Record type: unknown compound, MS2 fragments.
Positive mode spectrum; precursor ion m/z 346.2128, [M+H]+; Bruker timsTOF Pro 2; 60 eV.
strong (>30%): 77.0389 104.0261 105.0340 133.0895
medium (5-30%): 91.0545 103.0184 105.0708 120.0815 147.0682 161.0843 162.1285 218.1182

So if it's [M+H]+, the molecule itself is 346.2128 - 1.0073 = 345.2055 Da.
Mass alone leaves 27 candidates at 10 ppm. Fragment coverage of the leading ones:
C19H27N3O3 +0.8 ppm, 100%
C12H24FN9O2 +5.3 ppm, 93%
C17H24FN7 -6.4 ppm, 100%
C15H23N9O +8.6 ppm, 100%
C19H27N3O3 and C17H24FN7 explain the fragments about equally well. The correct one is C19H27N3O3 (+0.8 ppm, RDBE 8).
Fragment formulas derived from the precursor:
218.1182 C13H16NO2+, loss of C6H12N2O
161.0843 C10H11NO+, loss of C9H17N2O2
133.0895 C9H11N+, loss of C10H17N2O3
105.0340 C7H5O+, loss of C12H23N3O2; benzoyl
103.0184 C7H3O+, loss of C12H25N3O2
91.0545 C7H7+, loss of C12H21N3O3
77.0389 C6H5+, loss of C13H23N3O3; phenyl
Fragmentation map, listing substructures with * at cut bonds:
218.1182 *C(=O)c1ccc(C(=O)N(CC)CCC)cc1
77.0389 *c1ccc(*)cc1
The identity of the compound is CCCN(CC)C(=O)c1ccc(C(=O)NCC2CCCC(=O)N2)cc1, formula C19H27N3O3.
